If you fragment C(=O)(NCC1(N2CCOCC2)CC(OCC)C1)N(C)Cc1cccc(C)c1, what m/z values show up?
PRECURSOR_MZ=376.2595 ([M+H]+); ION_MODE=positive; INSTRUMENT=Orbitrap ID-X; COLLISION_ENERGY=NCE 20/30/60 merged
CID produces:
over 30%: 105.0695 [C8H9+], 241.1547 [C12H21N2O3+]
5 to 30%: 55.0540 [C4H7+], 82.0647 [C5H8N+], 83.0487 [C5H7O+], 98.0596 [C5H8NO+], 376.2592 [C21H34N3O3+]
up to 5%: 79.0538 [C6H7+], 81.0332 [C5H5O+], 88.0753 [C4H10NO+], 109.0280, 126.0546, 136.1119 [C9H14N+], 154.0859 [C8H12NO2+], 186.1277, 195.1125 [C10H15N2O2+]
